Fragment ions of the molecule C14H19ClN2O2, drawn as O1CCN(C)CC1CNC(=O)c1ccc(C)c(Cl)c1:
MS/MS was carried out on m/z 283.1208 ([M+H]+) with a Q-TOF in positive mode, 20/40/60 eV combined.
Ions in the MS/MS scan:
153.011 100 C8H6ClO+
283.121 82 C14H20ClN2O2+
125.016 72 C7H6Cl+
114.092 30 C6H12NO+
89.039 14 C7H5+
99.000 9
166.043 5 C9H9ClN+
100.076 3 C5H10NO+
